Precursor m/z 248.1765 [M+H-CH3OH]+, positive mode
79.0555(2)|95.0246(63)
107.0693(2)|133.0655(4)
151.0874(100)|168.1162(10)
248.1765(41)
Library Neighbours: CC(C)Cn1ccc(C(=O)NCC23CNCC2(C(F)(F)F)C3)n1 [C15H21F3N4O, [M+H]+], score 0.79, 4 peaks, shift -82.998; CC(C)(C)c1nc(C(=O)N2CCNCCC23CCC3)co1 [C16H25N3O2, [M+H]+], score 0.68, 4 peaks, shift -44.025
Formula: C15H25N3O2
Groups: amide; methoxy; pyrazole
Smiles: CC(C)Cn1cc(C(=O)NC(C)C2(OC)CCC2)cn1
Instrument: Bruker timsTOF Pro 2
Collision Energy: stepped 20/40/60 eV
Ccs: 161.8
